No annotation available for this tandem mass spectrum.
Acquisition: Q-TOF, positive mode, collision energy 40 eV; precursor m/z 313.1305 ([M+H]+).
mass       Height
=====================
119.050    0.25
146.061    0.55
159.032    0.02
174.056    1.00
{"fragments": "174.056 C10H8NO2+; 146.061 C9H8NO+", "formula": "C16H16N4O3", "rdbe": "11", "smiles": "COc1ccc2[nH]c(C(=O)NCc3nnc(C4CC4)o3)cc2c1"}
